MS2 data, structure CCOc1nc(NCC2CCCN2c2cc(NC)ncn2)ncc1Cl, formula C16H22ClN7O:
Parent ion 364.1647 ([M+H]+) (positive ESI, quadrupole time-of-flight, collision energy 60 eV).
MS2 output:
191.1295:100[C10H15N4+] 184.0275:10[C7H7ClN3O+] 163.0982:72[C8H11N4+] 158.0120:14[C5H5ClN3O+] 149.0824:25[C7H9N4+] 137.0825:42[C6H9N4+] 81.0452:45[C4H5N2+]
Ion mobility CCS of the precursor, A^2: 188.8
